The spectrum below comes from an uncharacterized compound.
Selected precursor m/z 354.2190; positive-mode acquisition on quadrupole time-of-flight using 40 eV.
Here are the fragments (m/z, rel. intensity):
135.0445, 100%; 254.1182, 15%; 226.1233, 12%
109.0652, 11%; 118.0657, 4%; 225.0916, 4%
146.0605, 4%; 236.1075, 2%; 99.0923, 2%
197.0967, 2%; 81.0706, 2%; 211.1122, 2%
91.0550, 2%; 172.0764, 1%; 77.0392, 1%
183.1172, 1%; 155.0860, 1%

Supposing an [M+H]+ ion, M works out to 354.2190 - 1.0073 = 353.2117 Da.
Searched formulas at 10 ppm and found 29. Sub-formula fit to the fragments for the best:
C18H28FN3O3 +0.7 ppm, 72%
C19H32NO3P -0.7 ppm, 72%
C21H27N3O2 +4.0 ppm, 97%
C18H31N3O2S -5.6 ppm, 72%
Top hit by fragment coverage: C21H27N3O2 [+4.0 ppm, RDBE 10]
Peak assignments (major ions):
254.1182 C16H16NO2+, loss of C5H12N2
226.1233 C15H16NO+, loss of C6H12N2O
225.0916 C15H13O2+, loss of C6H15N3
146.0605 C9H8NO+, loss of C12H20N2O
135.0445 C8H7O2+, loss of C13H21N3
118.0657 C8H8N+, loss of C13H20N2O2
109.0652 C7H9O+, loss of C14H19N3O
Which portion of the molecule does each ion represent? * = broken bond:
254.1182 *Cc1ccc(CNC(=O)c2occ3c2CCC3)cc1
146.0605 *Cc1ccc(CNC(*)=O)cc1
135.0445 *C(=O)c1occ2c1CCC2
118.0657 *Cc1ccc(CN*)cc1
These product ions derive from CN1CCN(Cc2ccc(CNC(=O)c3occ4c3CCC4)cc2)CC1, molecular formula C21H27N3O2.
